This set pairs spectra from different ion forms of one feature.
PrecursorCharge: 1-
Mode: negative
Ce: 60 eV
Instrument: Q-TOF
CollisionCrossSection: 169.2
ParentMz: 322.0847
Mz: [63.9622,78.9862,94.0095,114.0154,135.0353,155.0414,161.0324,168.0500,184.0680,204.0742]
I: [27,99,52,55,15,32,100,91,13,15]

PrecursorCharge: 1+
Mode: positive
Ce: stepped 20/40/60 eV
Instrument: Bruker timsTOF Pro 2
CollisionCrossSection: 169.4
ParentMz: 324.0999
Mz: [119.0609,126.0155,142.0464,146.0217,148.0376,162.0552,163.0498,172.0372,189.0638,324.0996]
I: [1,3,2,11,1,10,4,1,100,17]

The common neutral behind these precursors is 323.0920 from 322.0847 as [M-H]-, 323.0926 from 324.0999 as [M+H]+.
{"formula": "C12H16F3N3O2S", "fragments": "from the [M-H]- precursor, 161.0324 C6H4F3N2-; 155.0414 C7H5F2N2-; 135.0353 C7H4FN2-; 78.9862 CH3O2S-; 63.9622 O2S-", "smiles": "O=S1(=O)CCN(CCNc2ccc(C(F)(F)F)cn2)CC1"}
